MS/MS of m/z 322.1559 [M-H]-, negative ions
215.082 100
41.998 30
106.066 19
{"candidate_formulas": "C11H22F5N3O2 (-0.1 ppm), C19H21N3O2 (-0.6 ppm), C14H21F4N3O (+3.4 ppm), C16H22FN3O3 (-4.2 ppm); 14 CHNOPSFCl formulas within 5 ppm", "formula": "C19H21N3O2", "precursor_ion": "C19H20N3O2-", "fragments": "215.082 C12H11N2O2-, 106.066 C7H8N-, 41.998 CNO-", "diagnostic_ions": "41.998 = cyanate", "groups": "alcohol; urea; benzene ring; indole", "smiles": "Cc1ccccc1NC(=O)NCC(O)c1ccc2c(ccn2C)c1", "instrument": "Orbitrap ID-X", "collision_energy": "NCE 15/20/60 merged"}
